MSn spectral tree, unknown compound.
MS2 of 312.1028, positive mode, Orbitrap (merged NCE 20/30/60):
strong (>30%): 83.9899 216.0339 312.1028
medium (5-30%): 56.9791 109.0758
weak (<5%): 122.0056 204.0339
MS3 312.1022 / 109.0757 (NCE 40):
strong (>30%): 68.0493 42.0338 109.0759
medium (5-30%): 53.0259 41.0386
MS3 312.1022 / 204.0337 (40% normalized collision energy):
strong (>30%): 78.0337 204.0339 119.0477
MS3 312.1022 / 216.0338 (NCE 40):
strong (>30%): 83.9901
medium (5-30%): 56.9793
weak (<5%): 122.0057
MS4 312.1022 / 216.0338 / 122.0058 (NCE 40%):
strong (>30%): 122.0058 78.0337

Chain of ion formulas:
C14H14N7S+, minus C8H5N5S gives C6H9N2+
C14H14N7S+, minus C6H8N2 gives C8H6N5S+
C14H14N7S+, minus C5H8N2 gives C9H6N5S+
{"adduct": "[M+H]+", "formula": "C14H13N7S", "smiles": "Cc1cc(C)n(Cc2nnc3sc(-c4ccncc4)nn23)n1"}
